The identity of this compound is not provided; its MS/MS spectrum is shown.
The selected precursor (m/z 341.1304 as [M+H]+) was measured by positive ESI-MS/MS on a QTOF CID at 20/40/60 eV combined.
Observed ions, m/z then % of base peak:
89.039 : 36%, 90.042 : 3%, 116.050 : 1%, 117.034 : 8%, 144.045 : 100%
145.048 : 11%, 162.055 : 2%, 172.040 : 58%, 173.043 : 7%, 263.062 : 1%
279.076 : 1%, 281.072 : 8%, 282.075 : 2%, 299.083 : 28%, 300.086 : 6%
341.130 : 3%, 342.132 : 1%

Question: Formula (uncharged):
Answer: C19H17FN2O3
Question: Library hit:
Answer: N-[5-fluoro-2-(propan-2-yloxy)phenyl]-1-oxo-1,2-dihydroisoquinoline-3-carboxamide
Question: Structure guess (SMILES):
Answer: CC(C)Oc1ccc(F)cc1NC(=O)c1cc2ccccc2c(=O)[nH]1
